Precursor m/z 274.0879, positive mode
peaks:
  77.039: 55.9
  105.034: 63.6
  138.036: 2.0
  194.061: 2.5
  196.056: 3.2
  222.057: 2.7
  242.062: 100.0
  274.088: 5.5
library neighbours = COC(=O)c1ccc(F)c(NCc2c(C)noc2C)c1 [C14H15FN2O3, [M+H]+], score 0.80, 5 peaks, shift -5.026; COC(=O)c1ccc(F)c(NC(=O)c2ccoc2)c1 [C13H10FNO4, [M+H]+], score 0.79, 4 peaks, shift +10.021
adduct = [M+H]+
formula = C15H12FNO3
fragments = 242.062 C14H9FNO2+, 105.034 C7H5O+, 77.039 C6H5+
groups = ester; amide; methoxy; benzene ring; aryl fluoride
smiles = COC(=O)c1ccc(F)c(NC(=O)c2ccccc2)c1
instrument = Bruker timsTOF Pro 2
collision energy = 20/40/60 eV combined
ccs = 162.5
